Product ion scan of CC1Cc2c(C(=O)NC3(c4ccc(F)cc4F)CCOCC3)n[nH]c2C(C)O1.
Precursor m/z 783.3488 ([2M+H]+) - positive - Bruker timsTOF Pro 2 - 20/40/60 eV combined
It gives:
S above 30% of base peak: 179.0805 [C9H11N2O2+]; 196.1097
M 5-30%: 197.0740; 197.0774 [C11H11F2O+]
W below 5%: 141.0469
